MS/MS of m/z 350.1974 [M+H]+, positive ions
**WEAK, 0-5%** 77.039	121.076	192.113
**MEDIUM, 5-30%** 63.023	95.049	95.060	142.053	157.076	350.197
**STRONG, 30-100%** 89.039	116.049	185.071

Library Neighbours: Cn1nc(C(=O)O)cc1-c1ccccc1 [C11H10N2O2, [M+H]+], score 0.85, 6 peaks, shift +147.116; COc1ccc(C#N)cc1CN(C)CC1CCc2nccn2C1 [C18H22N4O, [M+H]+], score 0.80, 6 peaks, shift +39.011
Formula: C20H23N5O
Smiles: Cn1nc(-c2ccccc2)cc1C(=O)N1CCC(c2ccnn2C)CC1
Instrument: Orbitrap ID-X, MSn scans merged into one pseudo-MS2
Collision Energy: NCE 20/40/45/60 merged
